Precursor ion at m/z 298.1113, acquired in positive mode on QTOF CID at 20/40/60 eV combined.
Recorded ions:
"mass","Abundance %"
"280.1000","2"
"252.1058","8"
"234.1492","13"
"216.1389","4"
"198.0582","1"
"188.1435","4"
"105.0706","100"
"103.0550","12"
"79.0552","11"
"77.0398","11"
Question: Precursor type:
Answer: [M+H]+
Question: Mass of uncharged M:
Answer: 297.1035
Question: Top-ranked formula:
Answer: C14H19NO4S
Question: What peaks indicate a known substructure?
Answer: 77.0398 = phenyl
Question: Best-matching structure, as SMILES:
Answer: O=C(O)C1CCN(S(=O)(=O)CCc2ccccc2)CC1
Question: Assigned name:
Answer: 1-(2-phenylethanesulfonyl)piperidine-4-carboxylic acid
